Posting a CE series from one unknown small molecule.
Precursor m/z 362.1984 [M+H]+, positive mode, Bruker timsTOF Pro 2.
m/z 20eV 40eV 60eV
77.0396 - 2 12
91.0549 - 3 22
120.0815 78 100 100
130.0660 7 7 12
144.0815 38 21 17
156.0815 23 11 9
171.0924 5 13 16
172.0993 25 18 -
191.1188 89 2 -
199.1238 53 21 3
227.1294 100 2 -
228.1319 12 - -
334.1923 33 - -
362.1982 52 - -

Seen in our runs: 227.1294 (C13H15N4+) tops the low-energy scan, 120.0815 (C8H10N+) tops the high-energy scan.
1. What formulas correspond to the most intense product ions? 227.1294 C13H15N4+, 199.1238 C13H15N2+, 191.1188 C11H15N2O+, 172.0993 C11H12N2+, 171.0924 C11H11N2+, 144.0815 C10H10N+, 130.0660 C9H8N+, 120.0815 C8H10N+
2. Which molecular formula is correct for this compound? C21H23N5O
3. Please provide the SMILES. Cc1ccccc1NC(=O)C(C)N1CCc2c(nnn2-c2ccccc2)C1
